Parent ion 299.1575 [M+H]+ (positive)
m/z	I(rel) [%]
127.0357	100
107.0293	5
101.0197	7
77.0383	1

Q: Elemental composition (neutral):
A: C15H20F2N2O2
Q: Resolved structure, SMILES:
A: CNC(=O)C1(COC)CCCN1Cc1cc(F)ccc1F
Q: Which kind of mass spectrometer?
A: Bruker timsTOF Pro 2
Q: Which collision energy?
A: 60 eV
Q: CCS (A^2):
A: 164.3
